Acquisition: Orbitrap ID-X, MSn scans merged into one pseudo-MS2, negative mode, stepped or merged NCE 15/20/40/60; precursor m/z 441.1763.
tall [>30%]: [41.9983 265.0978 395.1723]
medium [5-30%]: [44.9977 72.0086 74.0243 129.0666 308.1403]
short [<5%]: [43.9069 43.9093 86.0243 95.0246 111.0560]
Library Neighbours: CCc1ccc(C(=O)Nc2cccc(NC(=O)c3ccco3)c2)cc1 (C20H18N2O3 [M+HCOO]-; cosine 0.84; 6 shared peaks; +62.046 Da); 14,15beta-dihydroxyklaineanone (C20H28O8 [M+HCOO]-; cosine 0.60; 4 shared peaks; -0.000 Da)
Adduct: [M+HCOO]-
Neutral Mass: 396.1798
Candidate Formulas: C18H34Cl2N2OS (+3.0 ppm), C17H29FO9 (-3.7 ppm), C21H24N4O4 (-4.2 ppm); 52 CHNOPSFCl formulas within 5 ppm
Formula: C21H24N4O4
Groups: amide, urea, benzene ring, morpholine
Smiles: Cc1ccc(C(=O)Nc2cccc(CNC(=O)N3CCOC(C(N)=O)C3)c2)cc1
